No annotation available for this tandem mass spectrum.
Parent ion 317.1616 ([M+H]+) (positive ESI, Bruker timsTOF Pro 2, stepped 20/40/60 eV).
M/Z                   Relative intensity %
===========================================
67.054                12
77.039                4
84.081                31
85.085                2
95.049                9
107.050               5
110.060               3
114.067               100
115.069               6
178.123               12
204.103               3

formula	C16H20N4O3
smiles	Cc1nc(CNC(=O)NC2CCCC2Oc2ccccc2)no1
